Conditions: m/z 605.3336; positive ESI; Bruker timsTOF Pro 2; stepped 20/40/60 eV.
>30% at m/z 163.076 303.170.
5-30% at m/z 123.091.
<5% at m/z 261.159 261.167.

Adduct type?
[2M+H]+
Which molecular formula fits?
C17H22N2O3
Can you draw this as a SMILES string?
COc1c(C)cc(C(=O)N2C3CCC2CC(=O)NC3)cc1C
Putative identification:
9-(4-methoxy-3,5-dimethylbenzoyl)-3,9-diazabicyclo[4.2.1]nonan-4-one
